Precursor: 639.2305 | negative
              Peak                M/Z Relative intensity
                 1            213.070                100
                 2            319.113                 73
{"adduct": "[2M-H]-", "formula": "C16H20N2O3S", "fragments": "213.070 C9H13N2O2S-", "rdbe": "8", "smiles": "Cc1ccc(S(=O)(=O)NCc2ccc(O)cc2)cc1N(C)C", "instrument": "Bruker timsTOF Pro 2", "collision_energy": "40 eV", "ccs": "248.7"}
